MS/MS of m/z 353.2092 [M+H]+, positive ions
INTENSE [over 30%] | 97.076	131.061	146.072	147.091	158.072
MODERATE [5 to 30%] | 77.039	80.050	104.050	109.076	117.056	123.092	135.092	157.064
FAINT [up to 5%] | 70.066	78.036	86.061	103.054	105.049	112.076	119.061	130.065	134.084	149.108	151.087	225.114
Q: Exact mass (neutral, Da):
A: 352.2012
Q: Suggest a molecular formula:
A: C19H24N6O
Q: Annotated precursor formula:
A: C19H25N6O+
Q: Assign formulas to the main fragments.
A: 158.072 C9H8N3+; 147.091 C9H11N2+; 131.061 C8H7N2+
Q: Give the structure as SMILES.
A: COC1CC(c2nc(C)c(C)[nH]2)N(Cc2ncnn2-c2ccccc2)C1
Q: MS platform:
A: Bruker timsTOF Pro 2
Q: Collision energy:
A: 60 eV
Q: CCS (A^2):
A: 185.9
